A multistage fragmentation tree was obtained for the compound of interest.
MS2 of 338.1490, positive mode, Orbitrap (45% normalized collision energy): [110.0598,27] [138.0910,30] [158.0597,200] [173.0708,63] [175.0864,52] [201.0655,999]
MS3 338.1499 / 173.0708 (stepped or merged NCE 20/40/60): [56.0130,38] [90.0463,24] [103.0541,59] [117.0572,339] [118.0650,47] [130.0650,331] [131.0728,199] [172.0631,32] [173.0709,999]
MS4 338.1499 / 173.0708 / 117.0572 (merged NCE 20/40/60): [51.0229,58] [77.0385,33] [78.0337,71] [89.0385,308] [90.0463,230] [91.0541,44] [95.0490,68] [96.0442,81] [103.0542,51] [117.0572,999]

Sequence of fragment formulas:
C19H20N3O3+, minus C9H11NO2 gives C10H9N2O+, minus C2H2NO gives C8H7N+
{"adduct": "[M+H]+", "formula": "C19H19N3O3", "smiles": "CCOc1ccccc1NC(=O)NCc1ccc(-c2ccco2)nc1"}
